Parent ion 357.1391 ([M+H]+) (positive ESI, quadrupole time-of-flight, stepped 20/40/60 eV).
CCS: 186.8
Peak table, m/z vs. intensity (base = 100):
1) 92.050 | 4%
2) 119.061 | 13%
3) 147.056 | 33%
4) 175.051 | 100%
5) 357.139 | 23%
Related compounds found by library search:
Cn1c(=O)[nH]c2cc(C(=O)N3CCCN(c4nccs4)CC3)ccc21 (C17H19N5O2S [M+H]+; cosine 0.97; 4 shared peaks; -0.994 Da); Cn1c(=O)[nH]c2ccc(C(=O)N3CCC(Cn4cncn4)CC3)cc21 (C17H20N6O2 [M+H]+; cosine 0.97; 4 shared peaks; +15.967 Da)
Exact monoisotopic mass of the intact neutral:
356.1307
Candidate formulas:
C15H18F6N2O (-1.4 ppm), C16H14F2N8 (+2.5 ppm), C18H20N4O2S (+3.2 ppm), C16H22FN2O4P (+4.8 ppm); 84 CHNOPSFCl formulas within 10 ppm
Which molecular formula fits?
C18H20N4O2S
Give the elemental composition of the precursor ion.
C18H21N4O2S+
What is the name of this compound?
1-methyl-5-[3-(4-methyl-1,3-thiazol-2-yl)piperidine-1-carbonyl]-2,3-dihydro-1H-1,3-benzodiazol-2-one
Structure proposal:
Cc1csc(C2CCCN(C(=O)c3ccc4c(c3)[nH]c(=O)n4C)C2)n1
